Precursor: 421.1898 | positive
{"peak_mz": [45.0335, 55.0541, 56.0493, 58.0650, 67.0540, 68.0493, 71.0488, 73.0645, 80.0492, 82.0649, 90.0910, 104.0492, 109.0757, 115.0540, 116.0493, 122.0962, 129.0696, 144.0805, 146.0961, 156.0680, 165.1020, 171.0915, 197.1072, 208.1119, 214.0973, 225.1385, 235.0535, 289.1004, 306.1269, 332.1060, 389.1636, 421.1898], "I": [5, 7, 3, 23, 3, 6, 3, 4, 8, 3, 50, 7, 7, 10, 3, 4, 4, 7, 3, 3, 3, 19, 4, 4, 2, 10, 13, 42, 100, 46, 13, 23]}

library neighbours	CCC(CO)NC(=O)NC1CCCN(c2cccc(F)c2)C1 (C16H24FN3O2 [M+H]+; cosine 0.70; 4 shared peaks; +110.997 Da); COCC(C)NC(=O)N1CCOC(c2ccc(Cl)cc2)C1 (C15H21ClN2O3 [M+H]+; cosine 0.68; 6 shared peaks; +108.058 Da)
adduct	[M+H]+
formula	C20H28N4O4S
smiles	COCCCNC(=O)NC1CCN(C2=NS(=O)(=O)C(c3ccccc3)=C2C)CC1
name	1-(3-METHOXYPROPYL)-3-[1-(4-METHYL-1,1-DIOXIDO-5-PHENYL-3-ISOTHIAZOLYL)-4-PIPERIDINYL]UREA
instrument	Orbitrap ID-X, MSn scans merged into one pseudo-MS2
collision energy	stepped or merged NCE 20/30/40/60
